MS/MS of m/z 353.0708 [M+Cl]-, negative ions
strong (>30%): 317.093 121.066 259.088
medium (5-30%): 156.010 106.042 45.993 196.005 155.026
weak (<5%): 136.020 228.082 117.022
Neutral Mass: 318.1016
Candidate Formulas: C14H17F3N2OS (+0.1 ppm), C16H15FN2O4 (-0.6 ppm), C10H23ClN2O5S (-0.7 ppm), C11H16ClFN6O2 (+2.1 ppm), C19H14N2O3 (+3.0 ppm); 35 CHNOPSFCl formulas within 5 ppm
Formula: C16H15FN2O4
Fragments: 317.093 C16H14FN2O4-; 259.088 C14H12FN2O2-; 196.005 C8H3FNO4-; 121.066 C8H9O-; 45.993 NO2-
Smiles: CCc1ccc(OCC(=O)Nc2ccc(F)c([N+](=O)[O-])c2)cc1
Instrument: Orbitrap ID-X, MSn scans merged into one pseudo-MS2
Collision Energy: stepped or merged NCE 15/20/40/60
